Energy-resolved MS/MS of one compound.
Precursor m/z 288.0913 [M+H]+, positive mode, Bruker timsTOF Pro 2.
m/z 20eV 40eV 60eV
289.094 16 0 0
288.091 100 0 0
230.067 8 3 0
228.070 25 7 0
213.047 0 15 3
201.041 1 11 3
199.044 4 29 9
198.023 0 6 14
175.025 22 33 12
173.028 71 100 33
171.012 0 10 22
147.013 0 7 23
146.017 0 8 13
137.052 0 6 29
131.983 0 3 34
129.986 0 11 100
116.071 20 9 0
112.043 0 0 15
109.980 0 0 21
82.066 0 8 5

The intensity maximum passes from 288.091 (C12H16ClFN3O2+) at low energy to 129.986 (C5H2ClFN+) at high energy.
{"fragments": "228.070 C10H12ClFN3+; 199.044 C9H9ClFN2+; 198.023 C8H6ClFN3+; 173.028 C7H7ClFN2+; 171.012 C7H5ClFN2+; 147.013 C5H5ClFN2+; 137.052 C7H6FN2+; 129.986 C5H2ClFN+", "formula": "C12H15ClFN3O2", "smiles": "N1(CC(=O)OC)CCN(c2ncc(Cl)cc2F)CC1"}
